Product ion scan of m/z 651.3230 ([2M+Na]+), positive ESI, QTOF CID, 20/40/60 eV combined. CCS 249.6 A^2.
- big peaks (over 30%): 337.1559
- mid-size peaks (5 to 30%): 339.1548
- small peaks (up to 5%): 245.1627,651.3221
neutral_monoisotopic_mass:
314.1664
What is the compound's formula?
C15H26N2O3S
Ion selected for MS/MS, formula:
C30H52N4NaO6S2+
Resolved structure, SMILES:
CC1(C)CN(C(=O)CCN2CCCS2(=O)=O)C2CCCC21
